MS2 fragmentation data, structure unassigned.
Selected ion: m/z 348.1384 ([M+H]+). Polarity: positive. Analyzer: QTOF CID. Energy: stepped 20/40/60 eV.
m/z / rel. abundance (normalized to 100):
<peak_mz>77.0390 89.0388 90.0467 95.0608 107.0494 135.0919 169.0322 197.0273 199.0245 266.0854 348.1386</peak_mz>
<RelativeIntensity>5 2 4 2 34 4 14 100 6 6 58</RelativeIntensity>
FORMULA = C17H21N3O3S
SMILES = Cc1ccc(S(C)(=O)=O)cc1C(=O)N1CCCC1c1cnn(C)c1
